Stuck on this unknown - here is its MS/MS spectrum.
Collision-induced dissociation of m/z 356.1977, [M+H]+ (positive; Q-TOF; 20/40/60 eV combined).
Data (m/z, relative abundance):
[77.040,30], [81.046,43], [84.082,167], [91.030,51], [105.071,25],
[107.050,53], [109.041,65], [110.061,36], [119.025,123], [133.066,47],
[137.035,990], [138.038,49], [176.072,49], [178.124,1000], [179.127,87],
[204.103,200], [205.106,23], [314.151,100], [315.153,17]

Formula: C20H25N3O3
Smiles: CC(C)Oc1ncccc1NC(=O)N1CCC(Oc2ccccc2)CC1
